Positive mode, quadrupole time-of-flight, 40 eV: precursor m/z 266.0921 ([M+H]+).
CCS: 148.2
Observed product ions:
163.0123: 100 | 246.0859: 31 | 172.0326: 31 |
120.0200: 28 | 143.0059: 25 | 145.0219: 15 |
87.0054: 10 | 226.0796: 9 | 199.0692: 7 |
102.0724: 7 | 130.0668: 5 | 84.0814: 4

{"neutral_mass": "265.0838", "fragments": "246.0859 C10H11F3N3O+, 226.0796 C10H10F2N3O+, 199.0692 C9H9F2N2O+, 172.0326 C6H4F2N3O+, 163.0123 C5H2F3N2O+, 145.0219 C5H3F2N2O+, 143.0059 C5HF2N2O+, 120.0200 C5H2N3O+", "diagnostic_ions": "84.0814 = tetrahydropyridinium (piperidine type)", "formula": "C10H11F4N3O", "groups": "amide; piperidine; pyrazole; trifluoromethyl", "smiles": "O=C(c1[nH]ncc1C(F)(F)F)N1CCC(F)CC1", "name": "4-fluoro-1-[4-(trifluoromethyl)-1H-pyrazole-5-carbonyl]piperidine"}
